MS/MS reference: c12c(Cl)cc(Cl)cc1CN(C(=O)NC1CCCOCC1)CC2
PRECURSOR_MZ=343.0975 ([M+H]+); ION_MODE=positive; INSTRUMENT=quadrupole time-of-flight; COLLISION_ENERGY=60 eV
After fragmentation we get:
115.055 = 1.000 C9H7+
150.024 = 0.761 C9H7Cl+
193.030 = 0.623
149.016 = 0.399 C9H6Cl+
158.061 = 0.214 C10H8NO+
175.019 = 0.206
Collision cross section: 181.9
